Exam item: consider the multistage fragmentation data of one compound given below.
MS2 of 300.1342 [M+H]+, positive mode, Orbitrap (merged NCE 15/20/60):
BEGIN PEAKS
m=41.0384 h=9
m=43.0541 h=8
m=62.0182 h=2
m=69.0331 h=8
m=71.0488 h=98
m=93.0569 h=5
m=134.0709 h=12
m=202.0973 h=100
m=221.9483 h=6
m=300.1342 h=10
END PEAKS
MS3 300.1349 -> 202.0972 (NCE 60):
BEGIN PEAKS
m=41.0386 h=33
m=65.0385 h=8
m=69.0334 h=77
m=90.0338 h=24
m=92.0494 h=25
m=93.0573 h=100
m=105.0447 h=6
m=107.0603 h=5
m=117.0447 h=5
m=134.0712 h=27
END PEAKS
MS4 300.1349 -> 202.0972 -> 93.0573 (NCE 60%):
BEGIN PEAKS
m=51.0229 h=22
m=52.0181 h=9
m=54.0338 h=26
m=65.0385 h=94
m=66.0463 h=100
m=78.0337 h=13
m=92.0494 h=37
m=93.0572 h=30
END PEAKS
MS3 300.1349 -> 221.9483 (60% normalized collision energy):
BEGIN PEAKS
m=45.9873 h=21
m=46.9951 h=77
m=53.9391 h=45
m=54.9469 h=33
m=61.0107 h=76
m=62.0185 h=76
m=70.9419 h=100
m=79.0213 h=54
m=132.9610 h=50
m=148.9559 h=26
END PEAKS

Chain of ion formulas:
C16H18N3O3+ -(C5H6O2)-> C11H12N3O+ -(C5H5N2O)-> C6H7N+
Question: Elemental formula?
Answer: C16H17N3O3
Question: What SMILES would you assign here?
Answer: O=C(Nc1cccc(-c2noc(C3CCCO3)n2)c1)C1CC1
